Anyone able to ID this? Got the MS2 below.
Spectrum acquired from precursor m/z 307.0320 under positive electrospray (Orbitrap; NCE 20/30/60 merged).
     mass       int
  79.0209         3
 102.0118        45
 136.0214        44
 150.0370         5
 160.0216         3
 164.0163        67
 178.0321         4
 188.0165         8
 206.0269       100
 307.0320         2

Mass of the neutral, [M+H]+ basis: 307.0320 - 1.0073 = 306.0247 Da
Searched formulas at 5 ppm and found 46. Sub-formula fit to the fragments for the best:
C12H10N4O2S2 +0.7 ppm, 100%
C10H12FN2O4PS +2.6 ppm, 100%
C9H11FN4O3S2 -3.1 ppm, 100%
C7H11ClN8S2 +3.5 ppm, 96%
C9H8F2N4O4S +4.2 ppm, 100%
Tie-break: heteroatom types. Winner C12H10N4O2S2 (+0.7 ppm, RDBE 10); runner-up C9H11FN4O3S2 needs more element kinds.
Annotated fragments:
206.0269 C10H8NO2S+, loss of C2H3N3S
188.0165 C10H6NOS+, loss of C2H5N3OS
164.0163 C8H6NOS+, loss of C4H5N3OS
136.0214 C7H6NS+, loss of C5H5N3O2S
102.0118 C2H4N3S+, loss of C10H7NO2S
Candidate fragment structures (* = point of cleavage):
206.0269 *C(=O)CC1Sc2ccccc2NC1=O
164.0163 *C1Sc2ccccc2NC1=O
102.0118 *Nc1nncs1
Annotated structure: 2-(3-oxo-3,4-dihydro-2H-1,4-benzothiazin-2-yl)-N-(1,3,4-thiadiazol-2-yl)acetamide (C12H10N4O2S2), O=C(CC1Sc2ccccc2NC1=O)Nc1nncs1
